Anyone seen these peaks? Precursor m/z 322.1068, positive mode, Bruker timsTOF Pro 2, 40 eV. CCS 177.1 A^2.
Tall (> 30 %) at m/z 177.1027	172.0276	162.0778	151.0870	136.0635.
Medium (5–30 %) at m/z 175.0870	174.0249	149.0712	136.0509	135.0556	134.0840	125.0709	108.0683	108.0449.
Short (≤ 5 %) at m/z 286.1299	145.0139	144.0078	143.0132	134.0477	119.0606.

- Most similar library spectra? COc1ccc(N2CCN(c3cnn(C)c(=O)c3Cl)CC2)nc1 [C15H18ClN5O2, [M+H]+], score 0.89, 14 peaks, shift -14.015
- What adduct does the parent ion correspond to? [M+H]+
- Formulas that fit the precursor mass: C14H16ClN5O2 (+0.8 ppm), C10H17FN5O4P (-2.2 ppm), C12H20FN3O2S2 (+4.4 ppm), C11H22ClF2NO3S (+5.7 ppm), C14H21ClFNO2S (+9.2 ppm); 63 CHNOPSFCl formulas within 10 ppm
- So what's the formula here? C14H16ClN5O2
- What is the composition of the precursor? C14H17ClN5O2+
- Elucidated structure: COc1ccc(N2CCN(c3cn[nH]c(=O)c3Cl)CC2)nc1
